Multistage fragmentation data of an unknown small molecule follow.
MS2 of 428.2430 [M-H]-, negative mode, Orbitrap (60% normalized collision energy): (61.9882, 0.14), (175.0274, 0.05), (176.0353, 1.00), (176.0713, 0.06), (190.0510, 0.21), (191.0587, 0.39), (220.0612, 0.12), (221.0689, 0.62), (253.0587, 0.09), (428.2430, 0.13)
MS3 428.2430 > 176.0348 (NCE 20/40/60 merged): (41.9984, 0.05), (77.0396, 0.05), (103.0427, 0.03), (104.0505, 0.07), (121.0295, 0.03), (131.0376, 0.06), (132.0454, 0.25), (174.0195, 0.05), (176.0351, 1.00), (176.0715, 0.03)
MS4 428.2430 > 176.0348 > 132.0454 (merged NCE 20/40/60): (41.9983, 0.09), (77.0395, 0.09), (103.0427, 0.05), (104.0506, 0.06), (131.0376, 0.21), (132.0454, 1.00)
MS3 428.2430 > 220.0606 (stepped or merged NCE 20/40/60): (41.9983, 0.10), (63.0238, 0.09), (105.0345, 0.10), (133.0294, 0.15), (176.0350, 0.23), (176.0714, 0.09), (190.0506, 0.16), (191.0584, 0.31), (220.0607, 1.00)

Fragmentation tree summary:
C25H34NO5- -(C16H28O2)-> C9H6NO3- -(CO2)-> C8H6NO-
C25H34NO5- -(C14H24O)-> C11H10NO4-
formula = C25H35NO5
name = Stachybotramide
smiles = CC1CCC2C(C)(C)C(O)CCC2(C)C12Cc1c(O)cc3c(c1O2)CN(CCO)C3=O
main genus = Stachybotrys
